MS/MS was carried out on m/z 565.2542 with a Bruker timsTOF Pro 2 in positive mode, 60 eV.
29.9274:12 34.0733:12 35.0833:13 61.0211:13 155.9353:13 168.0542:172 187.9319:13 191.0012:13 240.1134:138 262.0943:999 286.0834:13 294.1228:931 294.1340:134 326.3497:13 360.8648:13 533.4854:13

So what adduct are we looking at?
[2M+Na]+
Assigned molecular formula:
C15H17N3O2
What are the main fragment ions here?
262.0943 C14H13N3NaO+, 240.1134 C14H14N3O+, 168.0542 C8H7N3Na+
Output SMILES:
COC1(CC(=O)Nc2nccc3ncccc23)CCC1
